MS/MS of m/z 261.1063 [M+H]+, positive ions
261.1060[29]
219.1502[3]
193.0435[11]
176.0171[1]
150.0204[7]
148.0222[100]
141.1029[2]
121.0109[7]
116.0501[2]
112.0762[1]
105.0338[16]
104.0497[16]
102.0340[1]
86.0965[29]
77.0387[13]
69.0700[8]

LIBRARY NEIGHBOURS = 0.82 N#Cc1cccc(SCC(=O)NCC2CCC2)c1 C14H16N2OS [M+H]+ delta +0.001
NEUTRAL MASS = 260.0983
FORMULA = C14H16N2OS
FRAGMENTS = 148.0222 C8H6NS+, 104.0497 C7H6N+, 86.0965 C5H12N+
DIAGNOSTIC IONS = 77.0387 = phenyl
GROUPS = amide, nitrile, thioether, benzene ring
SMILES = N#Cc1ccccc1SCC(=O)NCC1CCC1
INSTRUMENT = Bruker timsTOF Pro 2
COLLISION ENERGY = stepped 20/40/60 eV
CCS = 159.8
